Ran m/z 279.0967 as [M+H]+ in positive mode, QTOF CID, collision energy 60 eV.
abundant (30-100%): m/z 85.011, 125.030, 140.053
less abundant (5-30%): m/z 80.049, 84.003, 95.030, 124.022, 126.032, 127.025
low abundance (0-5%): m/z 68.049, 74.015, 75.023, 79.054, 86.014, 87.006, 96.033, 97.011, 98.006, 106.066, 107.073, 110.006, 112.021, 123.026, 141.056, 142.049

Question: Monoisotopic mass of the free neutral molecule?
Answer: 278.0889
Question: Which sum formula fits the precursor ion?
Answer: C14H16FN2OS+
Question: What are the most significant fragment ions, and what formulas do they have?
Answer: 125.030 C6H7NS+; 124.022 C6H6NS+; 95.030 C6H4F+
Question: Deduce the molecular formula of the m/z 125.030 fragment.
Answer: C6H7NS+
Question: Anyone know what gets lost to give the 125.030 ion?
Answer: C8H9FNO
Question: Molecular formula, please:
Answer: C14H15FN2OS
Question: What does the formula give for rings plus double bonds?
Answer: 8
Question: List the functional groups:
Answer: amide, benzene ring, thiazole, aryl fluoride
Question: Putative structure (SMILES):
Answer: CCc1nc(C(C)NC(=O)c2cccc(F)c2)cs1
